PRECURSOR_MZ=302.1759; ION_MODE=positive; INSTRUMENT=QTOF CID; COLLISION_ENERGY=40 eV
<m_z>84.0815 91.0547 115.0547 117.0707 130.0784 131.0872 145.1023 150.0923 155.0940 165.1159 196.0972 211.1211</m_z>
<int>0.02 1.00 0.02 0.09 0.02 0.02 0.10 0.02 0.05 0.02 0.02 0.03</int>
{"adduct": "[M+H]+", "formula": "C18H23NO3", "smiles": "O=C(O)C1(C)CCN(C(=O)C2(Cc3ccccc3)CCC2)C1", "name": "1-(1-benzylcyclobutanecarbonyl)-3-methylpyrrolidine-3-carboxylic acid"}
